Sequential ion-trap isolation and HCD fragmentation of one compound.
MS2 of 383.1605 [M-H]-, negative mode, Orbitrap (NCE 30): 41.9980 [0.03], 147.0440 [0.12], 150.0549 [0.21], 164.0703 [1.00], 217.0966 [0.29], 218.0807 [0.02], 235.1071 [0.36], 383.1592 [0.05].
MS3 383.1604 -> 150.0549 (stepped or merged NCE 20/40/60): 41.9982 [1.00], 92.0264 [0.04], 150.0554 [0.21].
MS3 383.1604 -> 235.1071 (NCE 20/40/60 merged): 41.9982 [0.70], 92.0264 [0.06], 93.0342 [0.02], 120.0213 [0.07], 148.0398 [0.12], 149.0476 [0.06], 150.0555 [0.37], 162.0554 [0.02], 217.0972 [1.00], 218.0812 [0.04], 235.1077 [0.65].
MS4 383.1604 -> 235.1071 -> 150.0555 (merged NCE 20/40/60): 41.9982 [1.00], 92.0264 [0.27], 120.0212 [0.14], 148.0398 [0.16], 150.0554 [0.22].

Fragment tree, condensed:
C21H23N2O5- -(C13H15NO3)-> C8H8NO2-
C21H23N2O5- -(C9H8O2)-> C12H15N2O3- -(C4H7NO)-> C8H8NO2-
Determine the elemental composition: C21H24N2O5. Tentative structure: COc1ccc(C(=O)NCCCC(=O)NC(Cc2ccccc2)C(=O)O)cc1.
